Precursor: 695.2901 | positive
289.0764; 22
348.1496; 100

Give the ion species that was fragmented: [2M+H]+
Predicted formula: C16H21N5O2S
What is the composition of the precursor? C32H43N10O4S2+
Instrument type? Bruker timsTOF Pro 2
Energy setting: 20 eV
CCS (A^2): 264.7
